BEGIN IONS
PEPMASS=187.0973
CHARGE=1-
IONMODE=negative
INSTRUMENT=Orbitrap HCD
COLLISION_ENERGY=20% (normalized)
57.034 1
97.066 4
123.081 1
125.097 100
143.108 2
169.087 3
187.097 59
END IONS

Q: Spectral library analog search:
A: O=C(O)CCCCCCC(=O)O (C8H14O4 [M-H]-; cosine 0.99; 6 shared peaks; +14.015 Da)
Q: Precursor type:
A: [M-H]-
Q: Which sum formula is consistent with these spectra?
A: C9H16O4
Q: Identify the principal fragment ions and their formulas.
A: 125.097 C8H13O-, 97.066 C6H9O-
Q: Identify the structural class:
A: Fatty Acyls / Fatty acids and conjugates
Q: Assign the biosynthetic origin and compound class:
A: Fatty acids > Fatty Acids and Conjugates
Q: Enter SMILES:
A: O=C(O)CCCCCCCC(=O)O
Q: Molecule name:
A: azelaic acid
